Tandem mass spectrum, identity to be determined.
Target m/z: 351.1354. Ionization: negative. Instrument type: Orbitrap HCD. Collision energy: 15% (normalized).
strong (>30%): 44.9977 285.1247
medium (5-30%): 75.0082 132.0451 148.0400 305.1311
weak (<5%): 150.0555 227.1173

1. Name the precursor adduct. [M+HCOO]-
2. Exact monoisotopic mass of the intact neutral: 306.1380
3. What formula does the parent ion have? C17H20FN2O5-
4. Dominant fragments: 305.1311 C16H18FN2O3-, 285.1247 C16H17N2O3-, 148.0400 C8H6NO2-
5. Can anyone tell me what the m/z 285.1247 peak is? C16H17N2O3-
6. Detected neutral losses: CH2O2 (formic acid from the adduct) to 305.1311
7. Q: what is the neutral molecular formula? C16H19FN2O3
8. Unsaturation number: 8
9. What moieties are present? amide; alcohol; benzene ring; aryl fluoride
10. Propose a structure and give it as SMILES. Cn1cccc1C(O)CCNC(=O)COc1ccccc1F
